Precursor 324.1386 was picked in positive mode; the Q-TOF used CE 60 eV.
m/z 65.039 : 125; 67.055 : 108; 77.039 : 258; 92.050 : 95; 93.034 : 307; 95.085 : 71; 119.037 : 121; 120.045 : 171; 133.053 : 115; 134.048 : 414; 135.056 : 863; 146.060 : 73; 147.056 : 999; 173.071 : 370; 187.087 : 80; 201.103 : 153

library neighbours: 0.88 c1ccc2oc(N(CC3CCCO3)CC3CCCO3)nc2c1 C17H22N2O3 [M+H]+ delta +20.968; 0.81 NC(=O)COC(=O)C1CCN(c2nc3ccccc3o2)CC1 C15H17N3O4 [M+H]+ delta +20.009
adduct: [M+H]+
formula: C15H21N3O3S
fragments: 201.103 C12H13N2O+, 173.071 C10H9N2O+, 147.056 C8H7N2O+, 135.056 C7H7N2O+, 134.048 C7H6N2O+, 120.045 C7H6NO+, 77.039 C6H5+, 65.039 C5H5+
diagnostic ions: 77.039 = phenyl
smiles: N(CCC1CCCCN1c1nc2ccccc2o1)S(C)(=O)=O
name: N-{2-[1-(1,3-benzoxazol-2-yl)piperidin-2-yl]ethyl}methanesulfonamide
